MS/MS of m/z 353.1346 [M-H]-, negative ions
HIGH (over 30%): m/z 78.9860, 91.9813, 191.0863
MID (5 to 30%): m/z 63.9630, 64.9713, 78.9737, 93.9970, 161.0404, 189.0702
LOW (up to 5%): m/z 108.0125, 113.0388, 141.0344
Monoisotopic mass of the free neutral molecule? 354.1413. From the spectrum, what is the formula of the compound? C17H23FN2O3S. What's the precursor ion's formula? C17H22FN2O3S-. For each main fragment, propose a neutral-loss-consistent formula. 189.0702 C7H13N2O2S-, 141.0344 C10H5O-, 93.9970 CH4NO2S-, 91.9813 CH2NO2S-, 78.9860 CH3O2S-, 78.9737 HNO2S-, 64.9713 HO2S-, 63.9630 O2S-. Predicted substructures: amide; sulfonamide; benzene ring; piperidine; aryl fluoride. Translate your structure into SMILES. CS(=O)(=O)NCC1CCCCN1C(=O)CC=Cc1ccc(F)cc1. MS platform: Bruker timsTOF Pro 2. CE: 60 eV. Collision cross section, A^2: 185.5.
